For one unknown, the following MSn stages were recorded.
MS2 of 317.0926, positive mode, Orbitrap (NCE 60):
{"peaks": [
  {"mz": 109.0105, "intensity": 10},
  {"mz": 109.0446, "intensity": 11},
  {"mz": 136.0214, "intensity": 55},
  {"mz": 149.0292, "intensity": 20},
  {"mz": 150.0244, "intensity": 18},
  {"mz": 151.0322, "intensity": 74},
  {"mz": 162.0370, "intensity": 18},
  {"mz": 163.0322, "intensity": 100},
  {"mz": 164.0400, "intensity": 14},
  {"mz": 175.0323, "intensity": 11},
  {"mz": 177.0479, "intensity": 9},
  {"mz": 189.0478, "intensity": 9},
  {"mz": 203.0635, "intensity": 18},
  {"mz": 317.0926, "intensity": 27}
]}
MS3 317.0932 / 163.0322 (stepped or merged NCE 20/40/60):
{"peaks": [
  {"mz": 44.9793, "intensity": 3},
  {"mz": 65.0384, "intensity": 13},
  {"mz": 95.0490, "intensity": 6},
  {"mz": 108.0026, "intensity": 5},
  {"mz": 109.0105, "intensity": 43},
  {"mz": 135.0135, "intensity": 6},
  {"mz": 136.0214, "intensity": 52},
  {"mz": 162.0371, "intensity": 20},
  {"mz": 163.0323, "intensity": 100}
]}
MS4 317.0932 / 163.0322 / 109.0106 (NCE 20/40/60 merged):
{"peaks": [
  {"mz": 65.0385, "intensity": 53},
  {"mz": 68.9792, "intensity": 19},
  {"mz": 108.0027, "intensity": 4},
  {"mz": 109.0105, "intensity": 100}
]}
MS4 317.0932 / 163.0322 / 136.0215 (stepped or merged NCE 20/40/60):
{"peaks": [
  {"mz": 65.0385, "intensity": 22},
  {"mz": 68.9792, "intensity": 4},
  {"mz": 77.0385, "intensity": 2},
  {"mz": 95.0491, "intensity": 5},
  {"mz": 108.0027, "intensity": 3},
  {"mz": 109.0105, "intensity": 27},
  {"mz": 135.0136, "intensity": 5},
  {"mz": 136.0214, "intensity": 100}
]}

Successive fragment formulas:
C14H16F3N2OS+, minus C6H9F3O gives C8H7N2S+, minus C2H2N2 gives C6H5S+
C14H16F3N2OS+, minus C6H9F3O gives C8H7N2S+, minus CHN gives C7H6NS+
Adduct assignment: [M+H]+. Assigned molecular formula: C14H15F3N2OS. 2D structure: OC(C1CCN(c2nc3ccccc3s2)CC1)C(F)(F)F.
